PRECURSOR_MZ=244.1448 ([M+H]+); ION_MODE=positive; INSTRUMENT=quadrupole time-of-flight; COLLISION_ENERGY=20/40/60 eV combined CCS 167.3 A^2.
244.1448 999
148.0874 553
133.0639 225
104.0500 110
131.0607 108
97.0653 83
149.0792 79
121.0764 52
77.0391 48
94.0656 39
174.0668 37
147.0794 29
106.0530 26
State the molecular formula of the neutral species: C14H17N3O
Which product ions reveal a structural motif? 77.0391 = phenyl
Substructures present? amide; benzene ring; pyrazole
Output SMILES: Cc1cc(NC(=O)C2CC2(C)C)cc2[nH]ncc12
